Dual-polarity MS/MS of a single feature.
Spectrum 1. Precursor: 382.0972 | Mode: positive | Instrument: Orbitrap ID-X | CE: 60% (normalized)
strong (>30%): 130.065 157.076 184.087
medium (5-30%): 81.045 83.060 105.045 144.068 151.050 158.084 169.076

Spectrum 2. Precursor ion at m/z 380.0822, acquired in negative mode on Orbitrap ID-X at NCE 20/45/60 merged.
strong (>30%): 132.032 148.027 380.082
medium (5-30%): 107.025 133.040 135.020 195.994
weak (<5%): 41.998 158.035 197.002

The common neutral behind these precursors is 381.0899 from 382.0972 as [M+H]+, 381.0895 from 380.0822 as [M-H]-.
{"formula": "C18H15N5O3S", "fragments": "from the [M-H]- precursor, 197.002 C7H5N2O3S-, 133.040 C7H5N2O-, 41.998 CNO-", "smiles": "O=c1[nH]c2ccc(S(=O)(=O)N3Cc4cnn(-c5ccccc5)c4C3)cc2[nH]1"}
